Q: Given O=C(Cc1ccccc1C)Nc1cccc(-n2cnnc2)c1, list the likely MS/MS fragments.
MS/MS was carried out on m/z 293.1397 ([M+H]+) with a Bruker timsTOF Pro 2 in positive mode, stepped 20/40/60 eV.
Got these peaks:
mz,intensity,formula
77.039,3,C6H5+
91.042,3,C6H5N+
92.050,6,C6H6N+
105.070,21,C8H9+
133.064,17,C9H9O+
160.075,21,
161.082,11,C8H9N4+
162.067,4,
180.082,2,C13H10N+
181.088,2,C13H11N+
187.062,10,C9H7N4O+
293.140,100,C17H17N4O+
CCS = 179.2
